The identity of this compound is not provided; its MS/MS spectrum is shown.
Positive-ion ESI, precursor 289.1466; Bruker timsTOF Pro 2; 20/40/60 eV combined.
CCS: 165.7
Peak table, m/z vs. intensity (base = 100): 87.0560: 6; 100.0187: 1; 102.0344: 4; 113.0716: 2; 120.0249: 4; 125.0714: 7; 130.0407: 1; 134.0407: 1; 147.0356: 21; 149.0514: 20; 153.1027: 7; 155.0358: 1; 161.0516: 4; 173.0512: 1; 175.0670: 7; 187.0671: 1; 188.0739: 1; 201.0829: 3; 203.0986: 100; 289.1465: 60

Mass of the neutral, [M+H]+ basis: 289.1466 - 1.0073 = 288.1393 Da
The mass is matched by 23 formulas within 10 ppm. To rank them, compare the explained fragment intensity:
C15H17FN4O +2.4 ppm, 99%
C10H20N6O2S +8.6 ppm, 93%
C7H21FN6O3S +4.6 ppm, 90%
C8H14F2N10 +7.7 ppm, 76%
C12H18F2N4O2 -1.6 ppm, 11%
Fragment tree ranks C15H17FN4O first (+2.4 ppm, RDBE 9).
Fragment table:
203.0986 C12H12FN2+, loss of C3H6N2O
175.0670 C10H8FN2+, loss of C5H10N2O
153.1027 C8H13N2O+, loss of C7H5FN2
149.0514 C8H6FN2+, loss of C7H12N2O
147.0356 C8H4FN2+, loss of C7H14N2O
Cleavage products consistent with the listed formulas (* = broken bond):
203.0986 *C1CCN(c2ccc(C#N)cc2F)CC1
153.1027 *CCC(CC*)N1CCNC1=O
Everything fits C(#N)c1ccc(N2CCC(N3CCNC3=O)CC2)c(F)c1, a C15H17FN4O molecule.
